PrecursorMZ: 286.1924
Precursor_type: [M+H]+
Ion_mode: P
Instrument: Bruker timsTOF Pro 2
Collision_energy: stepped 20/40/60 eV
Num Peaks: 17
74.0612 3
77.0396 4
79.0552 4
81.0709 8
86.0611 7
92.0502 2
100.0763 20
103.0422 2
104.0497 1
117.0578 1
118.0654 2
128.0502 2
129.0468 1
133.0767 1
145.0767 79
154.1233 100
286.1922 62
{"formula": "C17H23N3O", "name": "2-[(3-cyclobutylmorpholin-4-yl)methyl]-1-methyl-1H-1,3-benzodiazole", "smiles": "Cn1c(CN2CCOCC2C2CCC2)nc2ccccc21"}
